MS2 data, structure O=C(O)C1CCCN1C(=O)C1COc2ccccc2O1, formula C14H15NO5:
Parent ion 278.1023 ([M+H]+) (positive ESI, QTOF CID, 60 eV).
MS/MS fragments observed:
|M/Z|Relative|annotation|
|---|---|---|
|135.045|100|C8H7O2+|
|77.039|96|C6H5+|
|81.034|90|C5H5O+|
|109.029|71|C6H5O2+|
|107.050|39|C7H7O+|
|70.065|38|C4H8N+|
|79.054|26|C6H7+|
|96.081|19|C6H10N+|
|93.035|3|C6H5O+|
Collision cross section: 158.1
